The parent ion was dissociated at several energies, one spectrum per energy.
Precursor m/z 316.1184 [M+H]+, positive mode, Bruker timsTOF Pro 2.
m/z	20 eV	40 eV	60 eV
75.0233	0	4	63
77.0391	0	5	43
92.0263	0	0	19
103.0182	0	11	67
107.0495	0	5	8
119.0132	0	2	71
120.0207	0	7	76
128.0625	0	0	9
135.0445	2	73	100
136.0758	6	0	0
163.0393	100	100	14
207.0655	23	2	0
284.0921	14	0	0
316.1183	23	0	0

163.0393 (C9H7O3+) rules the low-energy spectrum, and 135.0445 (C8H7O2+) rules the high-energy one.
Fragments	284.0921 C16H14NO4+, 207.0655 C11H11O4+, 163.0393 C9H7O3+, 135.0445 C8H7O2+, 120.0207 C7H4O2+, 119.0132 C7H3O2+, 103.0182 C7H3O+, 92.0263 C6H4O+
Formula	C17H17NO5
Smiles	COC(=O)c1cccc(C(=O)N2CCOC(c3ccco3)C2)c1
